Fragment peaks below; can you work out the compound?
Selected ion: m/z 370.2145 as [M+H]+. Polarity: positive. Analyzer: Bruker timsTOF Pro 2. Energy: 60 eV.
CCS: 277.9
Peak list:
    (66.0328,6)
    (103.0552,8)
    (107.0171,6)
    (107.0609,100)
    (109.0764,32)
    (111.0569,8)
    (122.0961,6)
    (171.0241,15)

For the [M+H]+ case the neutral comes to 370.2145 - 1.0073 = 369.2072 Da.
At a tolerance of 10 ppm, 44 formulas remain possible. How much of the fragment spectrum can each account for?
C19H24FN7 -1.4 ppm, 88%
C18H28FN3O4 +2.3 ppm, 92%
C18H31N3O3S -3.8 ppm, 92%
C16H25F2N7O -4.4 ppm, 92%
C16H36NO4PS -8.2 ppm, 89%
Both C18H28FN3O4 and C18H31N3O3S rationalize the MS/MS pattern to the same extent, and the correct formula is C18H31N3O3S (-3.8 ppm, RDBE 5).
Annotated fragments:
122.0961 C8H12N+, loss of C10H20N2O3S
109.0764 C6H9N2+, loss of C12H23NO3S
107.0609 C6H7N2+, loss of C12H25NO3S
107.0171 C3H7O2S+, loss of C15H25N3O
66.0328 C4H4N+, loss of C14H28N2O3S
Parts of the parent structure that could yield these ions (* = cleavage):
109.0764 *CC(*)c1cnn(C)c1
107.0609 *CC(*)c1cnn(C)c1
Conclusion: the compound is CCCCC(CC)CC(=O)N1CCCS(=O)(=O)CC1c1cnn(C)c1, formula C18H31N3O3S.
